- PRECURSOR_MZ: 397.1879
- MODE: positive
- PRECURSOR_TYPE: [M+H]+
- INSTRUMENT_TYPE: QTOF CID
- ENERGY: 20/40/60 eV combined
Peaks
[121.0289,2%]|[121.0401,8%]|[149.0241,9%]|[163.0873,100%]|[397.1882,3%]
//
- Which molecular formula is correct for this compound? C21H24N4O4
- Molecule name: 1-(1,3-dioxaindane-5-carbonyl)-4-{5-methyl-4H,5H,6H,7H-pyrazolo[1,5-a]pyridine-3-carbonyl}piperazine
- Write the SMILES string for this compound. c1cc2c(cc1C(=O)N1CCN(C(=O)c3cnn4c3CC(C)CC4)CC1)OCO2
